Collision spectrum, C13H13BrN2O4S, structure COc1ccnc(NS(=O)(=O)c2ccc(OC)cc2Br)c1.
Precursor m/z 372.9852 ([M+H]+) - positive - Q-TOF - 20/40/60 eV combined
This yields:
78.047/7 [C6H6+]  94.054/7 [C5H6N2+]  95.061/20 [C5H7N2+]  123.056/13 [C6H7N2O+]  124.064/56 [C6H8N2O+]  154.950/8 [C6H4Br+]  169.937/14 [C6H3BrO+]  184.960/14 [C7H6BrO+]  200.955/19  213.066/11  248.922/22 [C7H6BrO3S+]  372.986/100 [C13H14BrN2O4S+]
